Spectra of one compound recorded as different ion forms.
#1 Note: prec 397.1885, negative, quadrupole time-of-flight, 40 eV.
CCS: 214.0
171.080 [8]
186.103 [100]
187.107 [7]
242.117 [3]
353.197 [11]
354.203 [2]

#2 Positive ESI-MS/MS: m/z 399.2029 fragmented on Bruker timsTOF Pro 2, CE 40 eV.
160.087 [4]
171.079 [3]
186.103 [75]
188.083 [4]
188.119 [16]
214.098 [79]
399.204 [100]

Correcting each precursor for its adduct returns 398.1958 from 397.1885 as [M-H]-, 398.1956 from 399.2029 as [M+H]+.
formula: C21H26N4O4
fragments: from the [M+H]+ precursor, 214.098 C12H12N3O+, 188.119 C11H14N3+, 188.083 C10H10N3O+, 186.103 C11H12N3+, 160.087 C9H10N3+
smiles: Cc1nn(C)c2nc(C3CC3)cc(C(=O)N3CC(C(=O)O)C(C4CCOC4)C3)c12
